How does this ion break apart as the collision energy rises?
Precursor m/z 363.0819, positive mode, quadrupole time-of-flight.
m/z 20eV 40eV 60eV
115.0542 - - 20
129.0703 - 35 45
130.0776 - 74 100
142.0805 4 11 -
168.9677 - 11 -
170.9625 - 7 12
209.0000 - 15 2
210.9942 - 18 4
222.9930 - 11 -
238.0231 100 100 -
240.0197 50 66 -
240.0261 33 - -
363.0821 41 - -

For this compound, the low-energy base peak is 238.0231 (C11H13BrN+) and the high-energy base peak is 130.0776 (C10H10+).
Question: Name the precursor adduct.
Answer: [M+H]+
Question: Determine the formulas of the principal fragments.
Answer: 238.0231 C11H13BrN+; 168.9677 C7H6Br+; 142.0805 C11H10+; 130.0776 C10H10+; 129.0703 C10H9+; 115.0542 C9H7+
Question: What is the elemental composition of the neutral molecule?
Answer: C16H19BrN4O
Question: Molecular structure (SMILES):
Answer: Brc1cccc(C2CCCN2Cc2nnc3n2CCOC3)c1
Question: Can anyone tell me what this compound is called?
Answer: 2-(3-bromophenyl)-1-({5H,6H,8H-[1,2,4]triazolo[3,4-c][1,4]oxazin-3-yl}methyl)pyrrolidine
